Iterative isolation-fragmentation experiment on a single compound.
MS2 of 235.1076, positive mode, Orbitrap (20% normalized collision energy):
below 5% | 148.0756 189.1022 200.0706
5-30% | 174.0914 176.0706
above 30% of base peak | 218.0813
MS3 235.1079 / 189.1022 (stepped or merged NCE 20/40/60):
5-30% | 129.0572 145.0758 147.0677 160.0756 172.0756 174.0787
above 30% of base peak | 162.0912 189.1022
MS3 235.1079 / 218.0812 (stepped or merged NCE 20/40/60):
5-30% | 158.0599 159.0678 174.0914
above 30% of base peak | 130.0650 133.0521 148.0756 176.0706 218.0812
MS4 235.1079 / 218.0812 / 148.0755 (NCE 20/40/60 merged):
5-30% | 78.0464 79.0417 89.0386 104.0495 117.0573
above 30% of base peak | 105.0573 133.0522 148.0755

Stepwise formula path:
C12H15N2O3+, minus CH2O2 gives C11H13N2O+
C12H15N2O3+, minus H3N gives C12H12NO3+, minus C3H2O2 gives C9H10NO+
1. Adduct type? [M+H]+
2. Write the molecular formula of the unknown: C12H14N2O3
3. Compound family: Organoheterocyclic compounds / Indoles and derivatives
4. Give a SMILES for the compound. COc1ccc2[nH]cc(CC(N)C(=O)O)c2c1
5. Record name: 5-Methoxy-dl-tryptophan
6. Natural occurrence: Solanum lycopersicum
